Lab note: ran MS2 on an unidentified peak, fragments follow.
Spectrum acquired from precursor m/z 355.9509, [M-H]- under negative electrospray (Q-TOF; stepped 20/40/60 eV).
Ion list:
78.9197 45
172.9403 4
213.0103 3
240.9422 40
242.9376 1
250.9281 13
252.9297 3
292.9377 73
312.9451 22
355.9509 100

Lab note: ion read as [M-H]-, so M = 355.9509 + 1.0073 = 356.9582 Da.
Allowing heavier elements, C12H9BrFN3O2S fits at -0.3 ppm (RDBE 9).
Subformula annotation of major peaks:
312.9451 C11H7BrFN2OS-, loss of isocyanic acid (CHNO)
250.9281 C9H4BrN2S-, loss of C3H4FNO2
172.9403 C6H3BrF-, loss of C6H5N3O2S
78.9197 Br-, loss of C12H8FN3O2S; bromide
Fragment-to-structure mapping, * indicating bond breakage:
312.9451 *Cc1csc(NC(=O)c2cc(Br)ccc2F)n1
172.9403 *c1cc(Br)ccc1F
Conclusion: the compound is NC(=O)Cc1csc(NC(=O)c2cc(Br)ccc2F)n1, formula C12H9BrFN3O2S.
